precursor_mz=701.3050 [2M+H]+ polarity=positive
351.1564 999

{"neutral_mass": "350.1491", "formula": "C18H18N6O2", "instrument": "Bruker timsTOF Pro 2", "collision_energy": "20 eV", "ccs": "252.4"}
